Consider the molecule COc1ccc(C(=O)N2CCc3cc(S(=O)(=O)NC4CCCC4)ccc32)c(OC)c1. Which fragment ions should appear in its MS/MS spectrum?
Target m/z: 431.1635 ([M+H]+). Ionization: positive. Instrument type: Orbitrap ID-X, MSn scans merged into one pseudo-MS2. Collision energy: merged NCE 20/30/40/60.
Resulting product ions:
• 51.0229 / 9 [C4H3+]
• 77.0385 / 11 [C6H5+]
• 79.0178 / 19
• 92.0255 / 12 [C6H4O+]
• 107.0126 / 23
• 122.0361 / 31 [C7H6O2+]
• 165.0546 / 100 [C9H9O3+]
• 431.1633 / 21 [C22H27N2O5S+]
